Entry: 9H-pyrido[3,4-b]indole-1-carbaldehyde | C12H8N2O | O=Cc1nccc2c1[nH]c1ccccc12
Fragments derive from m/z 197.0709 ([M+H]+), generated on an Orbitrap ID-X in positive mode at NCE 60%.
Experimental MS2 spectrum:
167.0604 (999), 169.0760 (952), 115.0540 (716), 140.0494 (629), 185.0710 (341), 168.0683 (263), 142.0651 (133), 197.0712 (73)
